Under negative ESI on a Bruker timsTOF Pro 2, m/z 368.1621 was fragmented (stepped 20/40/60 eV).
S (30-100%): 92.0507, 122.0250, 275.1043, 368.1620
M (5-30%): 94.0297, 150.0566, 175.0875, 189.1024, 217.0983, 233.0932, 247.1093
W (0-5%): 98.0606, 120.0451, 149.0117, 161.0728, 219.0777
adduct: [M-H]-
formula: C20H23N3O4
smiles: C(C(=O)Nc1ccc2c(c1)OCCO2)N(CC)CC(=O)Nc1ccccc1
